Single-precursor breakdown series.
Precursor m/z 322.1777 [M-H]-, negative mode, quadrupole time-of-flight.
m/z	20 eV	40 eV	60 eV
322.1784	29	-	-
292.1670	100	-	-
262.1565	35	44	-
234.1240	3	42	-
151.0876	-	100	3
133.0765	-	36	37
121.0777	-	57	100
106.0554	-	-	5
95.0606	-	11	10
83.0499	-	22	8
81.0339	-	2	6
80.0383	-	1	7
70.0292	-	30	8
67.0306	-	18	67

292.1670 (C15H22N3O3-) dominates at low energy and 121.0777 (C7H9N2-) at high energy.
Question: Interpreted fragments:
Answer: 292.1670 C15H22N3O3-, 262.1565 C14H20N3O2-, 234.1240 C12H16N3O2-, 151.0876 C8H11N2O-, 133.0765 C8H9N2-, 121.0777 C7H9N2-, 95.0606 C5H7N2-, 83.0499 C5H7O-
Question: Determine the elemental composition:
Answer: C16H25N3O4
Question: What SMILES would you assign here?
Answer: CCn1nccc1C1OCCCC1CNC(=O)C1(CO)COC1
